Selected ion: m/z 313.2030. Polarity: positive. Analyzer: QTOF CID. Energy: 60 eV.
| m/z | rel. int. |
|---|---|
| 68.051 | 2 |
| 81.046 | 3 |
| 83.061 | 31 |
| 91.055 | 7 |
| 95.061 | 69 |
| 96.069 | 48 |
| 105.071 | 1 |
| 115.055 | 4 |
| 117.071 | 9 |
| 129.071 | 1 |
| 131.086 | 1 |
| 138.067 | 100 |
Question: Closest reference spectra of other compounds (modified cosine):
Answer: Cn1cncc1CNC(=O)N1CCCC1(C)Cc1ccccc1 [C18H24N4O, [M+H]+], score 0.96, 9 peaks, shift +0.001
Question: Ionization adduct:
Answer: [M+H]+
Question: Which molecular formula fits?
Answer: C18H24N4O
Question: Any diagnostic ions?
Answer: 91.055 = benzyl/tropylium
Question: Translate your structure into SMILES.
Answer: Cn1cncc1CNC(=O)N1CC(C)(C)CC1c1ccccc1
